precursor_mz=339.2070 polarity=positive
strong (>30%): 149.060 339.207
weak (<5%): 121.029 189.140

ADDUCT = [M+H]+
FORMULA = C21H26N2O2
NAME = 1-(4-ethoxybenzoyl)-4-(2-phenylethyl)piperazine
SMILES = c1cc(OCC)ccc1C(=O)N1CCN(CCc2ccccc2)CC1
INSTRUMENT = Bruker timsTOF Pro 2
COLLISION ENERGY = 20 eV
CCS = 190.4
